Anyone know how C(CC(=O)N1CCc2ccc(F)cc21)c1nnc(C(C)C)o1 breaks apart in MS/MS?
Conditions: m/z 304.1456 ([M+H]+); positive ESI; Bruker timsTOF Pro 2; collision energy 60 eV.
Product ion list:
71.025	18	C2H3N2O+
72.045	15	C3H6NO+
82.029	17
97.040	11
97.077	13	C5H9N2+
100.040	12
109.045	15	C7H6F+
113.071	45	C5H9N2O+
125.035	17	C5H5N2O2+
126.034	12	C9H4N+
135.048	13	C8H6FN+
136.056	27	C8H7FN+
138.072	47	C8H9FN+
146.041	100	C9H5FN+
164.051	26	C9H7FNO+
164.087	8	C10H11FN+
CCS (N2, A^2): 175.3
